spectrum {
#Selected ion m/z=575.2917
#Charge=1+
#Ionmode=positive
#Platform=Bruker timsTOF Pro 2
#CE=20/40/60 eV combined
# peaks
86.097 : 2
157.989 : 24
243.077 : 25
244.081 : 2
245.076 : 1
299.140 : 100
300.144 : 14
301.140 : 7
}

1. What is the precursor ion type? [2M+Na]+
2. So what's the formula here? C12H24N2O3S
3. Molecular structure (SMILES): CC1CCN(C(=O)NCCS(=O)(=O)C(C)(C)C)C1
4. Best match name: 3-methyl-N-[2-(2-methylpropane-2-sulfonyl)ethyl]pyrrolidine-1-carboxamide
